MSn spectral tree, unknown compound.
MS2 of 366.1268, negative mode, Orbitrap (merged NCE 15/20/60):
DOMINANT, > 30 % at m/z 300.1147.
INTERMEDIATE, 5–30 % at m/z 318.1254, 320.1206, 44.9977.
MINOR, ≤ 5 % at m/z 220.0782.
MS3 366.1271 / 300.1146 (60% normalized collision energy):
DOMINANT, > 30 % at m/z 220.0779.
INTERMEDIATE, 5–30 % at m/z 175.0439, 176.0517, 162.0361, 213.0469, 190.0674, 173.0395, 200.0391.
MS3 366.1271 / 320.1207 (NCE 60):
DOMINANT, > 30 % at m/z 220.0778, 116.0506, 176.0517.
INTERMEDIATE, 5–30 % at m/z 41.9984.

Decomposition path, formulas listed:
C17H18F2N3O4-, minus CH3FO2 gives C16H15FN3O2-
C17H18F2N3O4-, minus CH2O2 gives C16H16F2N3O2-
- PRECURSOR_TYPE: [M+HCOO]-
- Chemical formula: C16H17F2N3O2
- What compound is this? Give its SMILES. Cn1cc(NC(=O)C2(c3ccc(F)cc3F)CCOCC2)cn1
